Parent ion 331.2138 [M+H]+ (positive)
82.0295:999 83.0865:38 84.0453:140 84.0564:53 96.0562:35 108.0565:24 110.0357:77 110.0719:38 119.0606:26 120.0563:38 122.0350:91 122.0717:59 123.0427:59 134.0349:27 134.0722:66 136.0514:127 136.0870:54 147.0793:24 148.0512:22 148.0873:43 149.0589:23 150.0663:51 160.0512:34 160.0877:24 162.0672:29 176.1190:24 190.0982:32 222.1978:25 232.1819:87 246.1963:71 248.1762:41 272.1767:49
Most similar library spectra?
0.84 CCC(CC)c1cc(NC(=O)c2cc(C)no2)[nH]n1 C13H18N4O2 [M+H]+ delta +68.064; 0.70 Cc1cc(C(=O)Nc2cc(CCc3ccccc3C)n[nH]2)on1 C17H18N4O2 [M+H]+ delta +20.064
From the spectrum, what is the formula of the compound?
C18H26N4O2
Assign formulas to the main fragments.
232.1819 C14H22N3+, 136.0514 C6H6N3O+, 122.0350 C5H4N3O+, 84.0453 C4H6NO+, 82.0295 C4H4NO+
Rings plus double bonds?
8
Canonical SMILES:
Cc1cc(C(=O)Nc2cc(C3CCC(C(C)(C)C)CC3)n[nH]2)on1
Which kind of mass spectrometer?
Bruker timsTOF Pro 2
Which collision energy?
60 eV
Collision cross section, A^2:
193.9
